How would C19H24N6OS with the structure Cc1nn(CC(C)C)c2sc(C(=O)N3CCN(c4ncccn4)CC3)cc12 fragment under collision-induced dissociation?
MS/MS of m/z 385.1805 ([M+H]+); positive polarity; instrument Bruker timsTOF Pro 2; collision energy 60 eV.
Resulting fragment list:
(93.0451,20)
(95.9904,87)
(109.0111,44)
(110.0065,96)
(137.0171,141)
(165.0120,999)
(221.0754,98)
Ion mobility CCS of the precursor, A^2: 193.0
